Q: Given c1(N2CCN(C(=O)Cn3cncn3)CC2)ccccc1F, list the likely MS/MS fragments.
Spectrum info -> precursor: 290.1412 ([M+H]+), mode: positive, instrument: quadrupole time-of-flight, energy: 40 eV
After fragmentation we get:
{"mass_to_charge": [150.072,179.098,122.040,138.072,124.056,178.090,151.069,110.036], "ab": [999,769,628,577,563,384,300,181]}
CCS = 174.9
